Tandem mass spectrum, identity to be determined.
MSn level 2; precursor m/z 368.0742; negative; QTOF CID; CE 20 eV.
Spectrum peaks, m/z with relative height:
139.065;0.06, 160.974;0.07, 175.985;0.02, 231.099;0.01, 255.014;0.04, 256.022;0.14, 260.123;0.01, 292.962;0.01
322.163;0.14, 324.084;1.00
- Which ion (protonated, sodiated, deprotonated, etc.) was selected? [M-H]-
- Identify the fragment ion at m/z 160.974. C5H5O2S2-
- Molecular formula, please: C15H19N3O4S2
- Unsaturation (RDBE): 8
- Suggested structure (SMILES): Cc1sc(C(=O)O)cc1S(=O)(=O)Nc1cc(C)n(C(C)C2CC2)n1
